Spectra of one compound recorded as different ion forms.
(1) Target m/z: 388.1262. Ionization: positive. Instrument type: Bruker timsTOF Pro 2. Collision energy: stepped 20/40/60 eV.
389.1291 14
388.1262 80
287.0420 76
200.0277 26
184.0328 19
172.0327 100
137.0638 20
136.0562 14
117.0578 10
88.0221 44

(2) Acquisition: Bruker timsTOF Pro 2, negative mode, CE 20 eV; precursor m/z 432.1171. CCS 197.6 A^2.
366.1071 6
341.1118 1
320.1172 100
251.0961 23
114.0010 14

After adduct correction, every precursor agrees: 387.1189 from 388.1262 as [M+H]+, 387.1189 from 432.1171 as [M+HCOO]-.
Formula: C17H23ClFN3O2S
Fragments: from the [M+HCOO]- precursor, 320.1172 C16H19ClN3O2-; 251.0961 C13H16ClN2O-; 114.0010 C4H4NOS-
Name: N-[2-(2-chloro-6-fluorophenyl)-2-(2-methylmorpholin-4-yl)ethyl]-1,3-thiazolidine-4-carboxamide
Smiles: CC1CN(C(CNC(=O)C2CSCN2)c2c(F)cccc2Cl)CCO1
